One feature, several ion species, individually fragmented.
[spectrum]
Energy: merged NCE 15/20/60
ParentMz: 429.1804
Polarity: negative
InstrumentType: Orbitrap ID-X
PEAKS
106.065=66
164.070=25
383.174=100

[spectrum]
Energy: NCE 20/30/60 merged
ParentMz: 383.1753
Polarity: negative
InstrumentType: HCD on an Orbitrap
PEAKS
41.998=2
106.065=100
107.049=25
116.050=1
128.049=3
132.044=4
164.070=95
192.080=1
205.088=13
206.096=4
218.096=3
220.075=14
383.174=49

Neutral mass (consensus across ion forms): 384.1822 from 429.1804 as [M+HCOO]-; 384.1826 from 383.1753 as [M-H]-
- What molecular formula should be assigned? C25H24N2O2
- Determine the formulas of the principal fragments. from the [M+HCOO]- precursor, 383.174 C25H23N2O2-; 164.070 C9H10NO2-; 106.065 C7H8N-
- Tentative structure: Cc1ccc(OCC(=O)NCC(c2ccccc2)c2c[nH]c3ccccc23)cc1
